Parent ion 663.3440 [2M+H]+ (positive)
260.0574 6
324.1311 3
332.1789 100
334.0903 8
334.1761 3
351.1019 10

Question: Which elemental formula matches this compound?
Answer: C18H22FN3O2
Question: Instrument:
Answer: Bruker timsTOF Pro 2
Question: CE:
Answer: 20 eV
Question: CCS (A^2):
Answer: 243.3
